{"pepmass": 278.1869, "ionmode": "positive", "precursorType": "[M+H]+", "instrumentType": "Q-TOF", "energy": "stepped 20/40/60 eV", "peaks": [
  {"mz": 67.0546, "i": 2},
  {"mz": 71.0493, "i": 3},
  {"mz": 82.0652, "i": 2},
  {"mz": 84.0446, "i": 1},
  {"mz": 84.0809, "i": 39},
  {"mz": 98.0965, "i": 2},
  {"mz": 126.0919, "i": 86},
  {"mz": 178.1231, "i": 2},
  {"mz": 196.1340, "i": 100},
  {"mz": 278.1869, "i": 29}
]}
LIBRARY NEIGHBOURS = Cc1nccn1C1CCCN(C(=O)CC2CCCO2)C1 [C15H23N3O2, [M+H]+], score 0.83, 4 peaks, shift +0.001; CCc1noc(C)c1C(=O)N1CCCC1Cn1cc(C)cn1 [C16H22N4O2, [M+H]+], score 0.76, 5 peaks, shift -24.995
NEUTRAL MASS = 277.1790
FORMULA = C15H23N3O2
GROUPS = amide, alcohol, pyrrolidine, imidazole
SMILES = Cc1nccn1CC1CCCN1C(=O)CC1(O)CCC1
